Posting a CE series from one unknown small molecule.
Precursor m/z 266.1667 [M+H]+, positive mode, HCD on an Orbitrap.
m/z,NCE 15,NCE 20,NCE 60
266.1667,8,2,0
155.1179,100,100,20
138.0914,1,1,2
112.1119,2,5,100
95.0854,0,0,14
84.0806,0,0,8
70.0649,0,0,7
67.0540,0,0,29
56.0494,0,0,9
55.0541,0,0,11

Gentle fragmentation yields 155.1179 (C8H15N2O+) as the main ion, while stronger fragmentation makes 112.1119 (C7H14N+) the main ion.
fragments	155.1179 C8H15N2O+; 112.1119 C7H14N+; 95.0854 C7H11+; 67.0540 C5H7+; 55.0541 C4H7+
formula	C14H20FN3O
smiles	NCCC1CCN(C(=O)Nc2cccc(F)c2)CC1
name	4-(2-aminoethyl)-N-(3-fluorophenyl)piperidine-1-carboxamide
